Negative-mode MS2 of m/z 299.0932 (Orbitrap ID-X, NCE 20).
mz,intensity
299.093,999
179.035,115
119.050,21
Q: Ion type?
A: [M-H]-
Q: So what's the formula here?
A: C17H16O5
Q: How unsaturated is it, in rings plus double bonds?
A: 10
Q: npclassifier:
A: Shikimates and Phenylpropanoids / Flavonoids
Q: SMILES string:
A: Cc1c(O)c(C)c2c(c1O)C(=O)CC(c1ccc(O)cc1)O2
Q: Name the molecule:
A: Farrerol
